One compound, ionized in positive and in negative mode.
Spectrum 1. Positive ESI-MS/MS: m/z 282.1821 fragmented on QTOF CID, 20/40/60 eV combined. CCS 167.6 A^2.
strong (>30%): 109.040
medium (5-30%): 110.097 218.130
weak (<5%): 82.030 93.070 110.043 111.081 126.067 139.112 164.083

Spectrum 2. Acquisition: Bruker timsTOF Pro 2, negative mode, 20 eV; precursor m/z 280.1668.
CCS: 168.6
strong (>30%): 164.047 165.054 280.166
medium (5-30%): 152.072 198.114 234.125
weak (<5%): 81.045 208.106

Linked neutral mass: 281.1748 from 282.1821 as [M+H]+, 281.1741 from 280.1668 as [M-H]-
Q: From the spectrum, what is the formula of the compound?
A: C14H23N3O3
Q: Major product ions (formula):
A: from the [M+H]+ precursor, 218.130 C12H16N3O+, 126.067 C5H8N3O+, 111.081 C7H11O+, 110.097 C7H12N+, 109.040 C5H5N2O+
Q: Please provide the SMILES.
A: N(CC1(O)CC(OCC)C1(C)C)C(=O)c1cnn(C)c1
